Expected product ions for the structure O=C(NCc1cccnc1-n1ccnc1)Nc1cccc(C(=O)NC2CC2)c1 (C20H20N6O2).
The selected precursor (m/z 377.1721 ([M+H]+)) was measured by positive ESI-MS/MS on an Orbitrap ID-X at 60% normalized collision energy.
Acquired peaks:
peak_mz | norm. int.
:--- | :---
65.0386 | 9
92.0494 | 44
108.0444 | 8
110.0600 | 52
120.0444 | 90
131.0604 | 33
133.0396 | 8
146.0236 | 22
156.0555 | 6
158.0712 | 94
159.0791 | 5
201.0771 | 100
